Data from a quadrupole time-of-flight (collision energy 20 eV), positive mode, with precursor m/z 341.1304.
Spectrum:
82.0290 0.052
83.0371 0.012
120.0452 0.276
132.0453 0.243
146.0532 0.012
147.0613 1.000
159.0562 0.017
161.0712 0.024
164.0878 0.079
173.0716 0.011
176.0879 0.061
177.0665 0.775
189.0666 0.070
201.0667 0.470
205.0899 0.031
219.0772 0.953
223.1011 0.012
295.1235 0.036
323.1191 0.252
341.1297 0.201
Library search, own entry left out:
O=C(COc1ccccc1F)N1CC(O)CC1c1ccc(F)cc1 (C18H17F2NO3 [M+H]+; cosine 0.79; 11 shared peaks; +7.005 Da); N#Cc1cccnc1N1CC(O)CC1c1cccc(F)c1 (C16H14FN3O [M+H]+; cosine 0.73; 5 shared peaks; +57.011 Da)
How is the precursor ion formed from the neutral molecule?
[M+H]+
Which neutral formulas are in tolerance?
C20H21O3P (+0.9 ppm), C19H17FN2O3 (+2.4 ppm), C14H20N4O4S (+7.6 ppm), C18H25ClO2S (-9.6 ppm); 71 CHNOPSFCl formulas within 10 ppm
Assigned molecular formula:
C19H17FN2O3
Enter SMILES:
N#Cc1ccccc1OCC(=O)N1CC(O)CC1c1cccc(F)c1
